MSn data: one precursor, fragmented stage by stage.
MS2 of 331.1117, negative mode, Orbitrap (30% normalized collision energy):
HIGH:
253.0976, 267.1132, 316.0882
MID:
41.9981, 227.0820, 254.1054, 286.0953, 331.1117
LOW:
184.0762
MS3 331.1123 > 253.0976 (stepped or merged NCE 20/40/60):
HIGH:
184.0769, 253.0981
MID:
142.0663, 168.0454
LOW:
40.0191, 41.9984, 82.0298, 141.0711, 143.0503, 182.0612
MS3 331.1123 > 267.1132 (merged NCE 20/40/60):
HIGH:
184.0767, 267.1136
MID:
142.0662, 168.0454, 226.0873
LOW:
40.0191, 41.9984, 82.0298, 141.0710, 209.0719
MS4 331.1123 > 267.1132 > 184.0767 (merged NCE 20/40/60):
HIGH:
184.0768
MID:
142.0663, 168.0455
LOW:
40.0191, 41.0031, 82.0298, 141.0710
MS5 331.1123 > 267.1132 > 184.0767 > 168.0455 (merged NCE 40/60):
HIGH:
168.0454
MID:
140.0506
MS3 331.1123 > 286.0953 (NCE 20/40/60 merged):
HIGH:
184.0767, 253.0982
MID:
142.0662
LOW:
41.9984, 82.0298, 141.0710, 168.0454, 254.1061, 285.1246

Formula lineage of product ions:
C17H19N2O3S- -(C2H6OS)-> C15H13N2O2-
C17H19N2O3S- -(CH4OS)-> C16H15N2O2- -(C4H5NO)-> C12H10NO- -(CH4)-> C11H6NO-
Adduct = [M-H]-
Formula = C17H20N2O3S
Smiles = Cc1[nH]c(=O)c(C(=O)NC(C)C[S+](C)[O-])cc1-c1ccccc1
